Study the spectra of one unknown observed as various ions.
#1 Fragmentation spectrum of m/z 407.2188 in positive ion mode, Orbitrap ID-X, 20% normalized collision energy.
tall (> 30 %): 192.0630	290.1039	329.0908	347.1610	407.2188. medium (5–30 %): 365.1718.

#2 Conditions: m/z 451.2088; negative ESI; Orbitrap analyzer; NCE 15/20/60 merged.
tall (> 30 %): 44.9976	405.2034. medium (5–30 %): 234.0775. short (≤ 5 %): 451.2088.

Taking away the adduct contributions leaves 406.2115 from 407.2188 as [M+H]+, 406.2106 from 451.2088 as [M+HCOO]-.
1. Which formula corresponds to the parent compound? C22H26N6O2
2. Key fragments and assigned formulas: from the [M+HCOO]- precursor, 405.2034 C22H25N6O2-
3. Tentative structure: CC(C)OCCCNC(=O)CCc1nnc2c3cc(-c4ccccc4)nn3ccn12
